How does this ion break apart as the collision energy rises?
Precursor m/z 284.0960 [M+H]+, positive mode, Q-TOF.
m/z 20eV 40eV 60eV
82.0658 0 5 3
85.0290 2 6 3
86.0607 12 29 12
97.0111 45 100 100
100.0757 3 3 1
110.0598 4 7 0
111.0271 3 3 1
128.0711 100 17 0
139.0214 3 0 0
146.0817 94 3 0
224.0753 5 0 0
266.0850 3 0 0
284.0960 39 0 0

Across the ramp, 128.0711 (C6H10NO2+) is the base peak at the low end and 97.0111 (C5H5S+) at the high end.
{"fragments": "146.0817 C6H12NO3+, 128.0711 C6H10NO2+, 97.0111 C5H5S+, 86.0607 C4H8NO+", "formula": "C13H17NO4S", "smiles": "O=C(O)CC1CN(C(=O)CCc2cccs2)CCO1", "name": "2-{4-[3-(thiophen-2-yl)propanoyl]morpholin-2-yl}acetic acid"}
